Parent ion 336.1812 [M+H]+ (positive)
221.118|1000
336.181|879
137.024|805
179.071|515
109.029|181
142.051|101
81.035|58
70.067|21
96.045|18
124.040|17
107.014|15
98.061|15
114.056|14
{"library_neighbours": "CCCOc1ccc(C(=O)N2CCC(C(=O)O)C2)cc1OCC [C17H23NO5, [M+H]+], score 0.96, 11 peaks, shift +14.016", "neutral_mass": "335.1733", "formula": "C18H25NO5", "fragments": "221.118 C13H17O3+, 179.071 C10H11O3+, 142.051 C6H8NO3+, 109.029 C6H5O2+, 81.035 C5H5O+", "groups": "carboxylic acid, amide, benzene ring, pyrrolidine", "smiles": "CCCOc1ccc(C(=O)N2CCC(C(=O)O)C2)cc1OCCC", "name": "1-(3,4-dipropoxybenzoyl)pyrrolidine-3-carboxylic acid", "instrument": "Bruker timsTOF Pro 2", "collision_energy": "stepped 20/40/60 eV", "ccs": "188.2"}
